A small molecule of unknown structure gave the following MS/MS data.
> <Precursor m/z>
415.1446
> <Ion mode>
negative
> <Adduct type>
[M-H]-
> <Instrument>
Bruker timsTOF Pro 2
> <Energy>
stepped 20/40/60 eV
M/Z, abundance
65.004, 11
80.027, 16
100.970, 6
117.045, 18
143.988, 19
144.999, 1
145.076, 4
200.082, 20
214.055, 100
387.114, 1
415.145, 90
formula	C20H24N4O4S
smiles	c12ccccc1nc(CNC(=O)c1cc(S(=O)(=O)N3CCCC3)c(C)o1)n2CC
